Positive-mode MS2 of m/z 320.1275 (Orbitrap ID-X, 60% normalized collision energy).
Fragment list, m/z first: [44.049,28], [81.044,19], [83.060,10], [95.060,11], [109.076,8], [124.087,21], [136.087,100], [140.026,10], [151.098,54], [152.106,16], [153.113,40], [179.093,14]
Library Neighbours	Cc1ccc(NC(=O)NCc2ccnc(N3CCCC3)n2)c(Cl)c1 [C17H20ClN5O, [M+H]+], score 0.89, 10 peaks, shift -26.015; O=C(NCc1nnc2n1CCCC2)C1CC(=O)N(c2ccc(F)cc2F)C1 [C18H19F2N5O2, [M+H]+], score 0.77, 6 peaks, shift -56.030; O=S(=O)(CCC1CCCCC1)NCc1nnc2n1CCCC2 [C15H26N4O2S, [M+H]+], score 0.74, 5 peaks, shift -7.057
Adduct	[M+H]+
Formula	C15H18ClN5O
Fragments	179.093 C8H11N4O+, 153.113 C7H13N4+, 152.106 C7H12N4+, 151.098 C7H11N4+, 136.087 C7H10N3+, 124.087 C6H10N3+, 81.044 C4H5N2+, 44.049 C2H6N+
Rdbe	9
Groups	urea, benzene ring, pyrimidine, aryl chloride
Smiles	c1cc(CNC(=O)Nc2ccc(C)c(Cl)c2)nc(N(C)C)n1
